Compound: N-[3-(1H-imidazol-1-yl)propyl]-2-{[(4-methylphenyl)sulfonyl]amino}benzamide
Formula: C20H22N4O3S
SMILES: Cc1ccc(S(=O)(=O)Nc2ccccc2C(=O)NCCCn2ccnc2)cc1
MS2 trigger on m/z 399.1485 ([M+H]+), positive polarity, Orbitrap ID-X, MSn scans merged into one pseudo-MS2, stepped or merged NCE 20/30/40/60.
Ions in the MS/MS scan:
Weak | 65.0385, 91.0416 [C6H5N+], 209.0837, 210.0915
Medium | 118.0524 [C7H6N2+], 120.0443 [C7H6NO+], 148.0629 [C8H8N2O+], 274.0534 [C14H12NO3S+]
Strong | 147.0551 [C8H7N2O+], 176.0944 [C10H12N2O+], 331.1107 [C17H19N2O3S+], 399.1482 [C20H23N4O3S+]
